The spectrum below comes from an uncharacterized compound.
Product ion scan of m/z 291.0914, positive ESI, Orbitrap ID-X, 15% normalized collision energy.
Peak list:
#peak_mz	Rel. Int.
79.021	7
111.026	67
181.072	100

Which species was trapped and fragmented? [M+H]+. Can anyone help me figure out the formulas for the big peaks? 181.072 C7H9N4O2+; 111.026 C6H7S+. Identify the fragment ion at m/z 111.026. C6H7S+. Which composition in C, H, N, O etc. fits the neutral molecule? C13H14N4O2S. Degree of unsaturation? 9. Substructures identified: nitrile, thiophene, pyrimidine. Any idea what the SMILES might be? CC(Nc1c(C#N)c(=O)n(C)c(=O)n1C)c1ccsc1. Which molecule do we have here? 1,3-dimethyl-2,4-dioxo-6-{[1-(thiophen-3-yl)ethyl]amino}-1,2,3,4-tetrahydropyrimidine-5-carbonitrile.
